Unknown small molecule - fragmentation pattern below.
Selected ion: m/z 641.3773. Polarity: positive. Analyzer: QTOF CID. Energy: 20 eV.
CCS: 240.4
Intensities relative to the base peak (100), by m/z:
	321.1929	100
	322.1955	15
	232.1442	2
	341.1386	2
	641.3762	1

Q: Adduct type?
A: [2M+H]+
Q: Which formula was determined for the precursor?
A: C32H49N8O6+
Q: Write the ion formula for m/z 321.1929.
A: C16H25N4O3+
Q: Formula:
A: C16H24N4O3
Q: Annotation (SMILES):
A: CN(C)C(=O)N1CCN(C(=O)c2ccn(C)c(=O)c2)C(C)(C)C1
Q: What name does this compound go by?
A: N,N,3,3-tetramethyl-4-(1-methyl-2-oxo-1,2-dihydropyridine-4-carbonyl)piperazine-1-carboxamide
